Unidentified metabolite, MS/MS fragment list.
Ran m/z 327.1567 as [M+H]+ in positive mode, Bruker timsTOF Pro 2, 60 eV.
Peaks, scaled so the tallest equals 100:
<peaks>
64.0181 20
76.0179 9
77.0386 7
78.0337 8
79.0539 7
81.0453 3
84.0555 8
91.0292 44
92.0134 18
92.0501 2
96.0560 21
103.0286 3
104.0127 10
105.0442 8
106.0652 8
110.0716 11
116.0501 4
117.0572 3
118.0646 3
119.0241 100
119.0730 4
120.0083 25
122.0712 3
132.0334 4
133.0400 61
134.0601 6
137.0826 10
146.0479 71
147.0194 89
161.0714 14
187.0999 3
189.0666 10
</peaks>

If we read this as [M+H]+, the neutral should be 327.1567 - 1.0073 = 326.1494 Da.
Accurate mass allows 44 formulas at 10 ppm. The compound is C16H18N6O2 (+0.9 ppm, 11 rings plus double bonds).
Sub-formulas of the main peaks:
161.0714 C9H9N2O+, loss of C7H10N4O
147.0194 C7H3N2O2+, loss of C9H16N4
137.0826 C6H9N4+, loss of C10H10N2O2
133.0400 C7H5N2O+, loss of C9H14N4O
119.0241 C6H3N2O+, loss of C10H16N4O
110.0716 C5H8N3+, loss of C11H11N3O2
96.0560 C4H6N3+, loss of C12H13N3O2
91.0292 C5H3N2+, loss of C11H16N4O2
64.0181 C4H2N+, loss of C12H17N5O2
Possible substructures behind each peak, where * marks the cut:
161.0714 *c1cnc2onc(CCC)c2c1
147.0194 *C(=O)c1cnc2onc(*)c2c1
137.0826 *N1CCn2c(C)nnc2C1
133.0400 *Cc1noc2ncc(*)cc12
Matched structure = 5-{3-methyl-5H,6H,7H,8H-[1,2,4]triazolo[4,3-a]pyrazine-7-carbonyl}-3-propyl-[1,2]oxazolo[5,4-b]pyridine, C16H18N6O2, CCCc1noc2ncc(C(=O)N3CCn4c(C)nnc4C3)cc12
